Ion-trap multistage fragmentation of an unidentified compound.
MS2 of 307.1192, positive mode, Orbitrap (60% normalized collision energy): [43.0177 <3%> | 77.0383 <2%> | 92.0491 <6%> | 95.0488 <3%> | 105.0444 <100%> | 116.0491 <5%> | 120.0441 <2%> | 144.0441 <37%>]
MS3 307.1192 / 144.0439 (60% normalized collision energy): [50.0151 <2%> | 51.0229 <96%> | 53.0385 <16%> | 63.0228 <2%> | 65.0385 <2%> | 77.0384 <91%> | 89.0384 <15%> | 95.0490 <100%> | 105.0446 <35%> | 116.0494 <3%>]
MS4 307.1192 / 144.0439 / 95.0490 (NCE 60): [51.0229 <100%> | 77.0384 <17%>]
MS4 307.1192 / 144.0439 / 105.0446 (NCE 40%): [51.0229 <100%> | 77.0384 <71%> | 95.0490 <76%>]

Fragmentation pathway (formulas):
C17H15N4O2+, minus C8H9N3O gives C9H6NO+
adduct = [M+H]+
formula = C17H14N4O2
smiles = Cc1onc(-c2ccccc2)c1C(=O)NN=Cc1ccncc1
name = 5-methyl-3-phenyl-N'-(4-pyridinylmethylene)-4-isoxazolecarbohydrazide
